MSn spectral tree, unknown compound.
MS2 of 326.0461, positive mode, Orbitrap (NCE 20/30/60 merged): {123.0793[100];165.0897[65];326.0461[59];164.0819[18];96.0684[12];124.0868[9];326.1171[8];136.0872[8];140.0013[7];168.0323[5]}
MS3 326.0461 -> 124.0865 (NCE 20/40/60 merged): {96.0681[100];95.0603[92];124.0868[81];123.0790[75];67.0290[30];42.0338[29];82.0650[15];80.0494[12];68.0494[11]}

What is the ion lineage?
C14H14Cl2N3O2+ -(C8H4Cl2O2)-> C6H10N3+
1. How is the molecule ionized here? [M+H]+
2. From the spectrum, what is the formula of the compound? C14H13Cl2N3O2
3. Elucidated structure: Cc1cc(C)nc(NC(=O)COc2ccc(Cl)cc2Cl)n1
